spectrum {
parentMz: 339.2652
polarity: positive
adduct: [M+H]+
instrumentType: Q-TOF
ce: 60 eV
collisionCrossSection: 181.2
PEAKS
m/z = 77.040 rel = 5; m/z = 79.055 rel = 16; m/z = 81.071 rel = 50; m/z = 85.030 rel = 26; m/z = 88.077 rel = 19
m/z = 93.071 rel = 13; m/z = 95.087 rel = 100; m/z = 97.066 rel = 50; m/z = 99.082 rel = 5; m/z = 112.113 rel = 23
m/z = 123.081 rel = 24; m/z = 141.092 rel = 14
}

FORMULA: C19H34N2O3
SMILES: CC(NC(=O)CCC1CCCCO1)C1(N2CCOCC2)CCCC1
